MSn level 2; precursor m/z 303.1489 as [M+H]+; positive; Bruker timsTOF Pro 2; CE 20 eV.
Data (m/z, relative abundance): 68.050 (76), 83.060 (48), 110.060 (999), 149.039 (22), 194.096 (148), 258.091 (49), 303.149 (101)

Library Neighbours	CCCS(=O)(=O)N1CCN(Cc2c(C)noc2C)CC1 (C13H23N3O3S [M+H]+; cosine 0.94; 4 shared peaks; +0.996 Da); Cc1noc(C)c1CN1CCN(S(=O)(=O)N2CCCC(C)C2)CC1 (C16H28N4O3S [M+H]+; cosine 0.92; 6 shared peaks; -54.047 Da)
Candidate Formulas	C12H22N4O3S (+1.2 ppm), C10H24FN2O5P (+3.1 ppm), C13H15FN8 (+4.1 ppm), C10H19FN8S (-7.0 ppm); 31 CHNOPSFCl formulas within 10 ppm
Formula	C12H22N4O3S
Fragments	258.091 C10H16N3O3S+; 194.096 C6H16N3O2S+; 110.060 C6H8NO+; 83.060 C4H7N2+; 68.050 C4H6N+
Neutral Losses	C2H7N (dimethylamine or ethylamine) to 258.091
Rdbe	4
Groups	tertiary amine; sulfonamide; piperazine
Smiles	Cc1noc(C)c1CN1CCN(S(=O)(=O)N(C)C)CC1
